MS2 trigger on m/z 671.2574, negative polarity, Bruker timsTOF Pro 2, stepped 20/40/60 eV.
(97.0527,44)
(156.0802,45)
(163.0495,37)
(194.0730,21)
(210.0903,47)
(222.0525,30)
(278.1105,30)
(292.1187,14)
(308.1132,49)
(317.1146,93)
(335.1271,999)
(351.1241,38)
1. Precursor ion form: [2M-H]-
2. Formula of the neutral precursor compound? C17H16N6O2
3. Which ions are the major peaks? 335.1271 C17H15N6O2-, 317.1146 C17H13N6O-
4. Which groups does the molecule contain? amide, pyridine, imidazole
5. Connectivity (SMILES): Cn1cc(C(=O)N2CCc3nnc(-c4ccncc4)cc3C2)[nH]c1=O
